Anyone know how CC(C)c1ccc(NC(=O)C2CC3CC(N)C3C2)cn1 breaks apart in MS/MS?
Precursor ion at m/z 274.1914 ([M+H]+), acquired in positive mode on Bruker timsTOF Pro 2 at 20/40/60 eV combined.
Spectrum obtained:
strong (>30%): 95.086 [C7H11+] 137.108 [C8H13N2+] 257.165 [C16H21N2O+] 274.192 [C16H24N3O+]
medium (5-30%): 67.055 [C5H7+] 77.039 [C6H5+] 79.054 [C6H7+] 91.055 [C7H7+] 92.050 [C6H6N+] 93.071 [C7H9+] 95.061 [C5H7N2+] 120.081 [C8H10N+] 121.077 [C7H9N2+] 122.085 [C7H10N2+] 135.092 [C8H11N2+] 163.087 [C9H11N2O+] 215.118 [C13H15N2O+] 231.150 [C14H19N2O+]
